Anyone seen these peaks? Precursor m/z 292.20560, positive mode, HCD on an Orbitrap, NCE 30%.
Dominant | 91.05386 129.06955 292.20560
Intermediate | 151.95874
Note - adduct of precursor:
[M+H-H2O]+
Formulas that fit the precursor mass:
C11H25F2N7O (+0.1 ppm), C13H31N3O3S (+0.9 ppm), C21H27NO (-1.2 ppm), C13H29ClFN5 (-2.1 ppm); 7 CHNOPSFCl formulas within 5 ppm
What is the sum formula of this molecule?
C21H27NO
Ion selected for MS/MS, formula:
C21H26N+
Classification:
Benzene and substituted derivatives / Diphenylmethanes
Resolved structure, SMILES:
OC(CCCN1CCCCC1)(c1ccccc1)c1ccccc1
Name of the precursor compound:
Diphenidol
